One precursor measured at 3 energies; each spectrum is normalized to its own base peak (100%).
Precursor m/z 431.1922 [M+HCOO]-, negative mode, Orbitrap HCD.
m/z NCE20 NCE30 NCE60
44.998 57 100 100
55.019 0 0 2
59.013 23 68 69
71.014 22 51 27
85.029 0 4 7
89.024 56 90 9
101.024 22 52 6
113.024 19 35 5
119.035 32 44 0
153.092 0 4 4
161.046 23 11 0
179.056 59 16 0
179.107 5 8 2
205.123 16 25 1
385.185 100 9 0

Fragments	205.123 C13H17O2-, 179.056 C6H11O6-, 161.046 C6H9O5-, 119.035 C4H7O4-, 113.024 C5H5O3-, 101.024 C4H5O3-, 89.024 C3H5O3-, 71.014 C3H3O2-
Formula	C19H30O8
Class	Fatty Acyls / Fatty acyl glycosides
Np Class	Terpenoids / Apocarotenoids / Megastigmanes
Smiles	CC1=CC(=O)CC(C)(C)C1C=CC(CO)OC1OC(CO)C(O)C(O)C1O
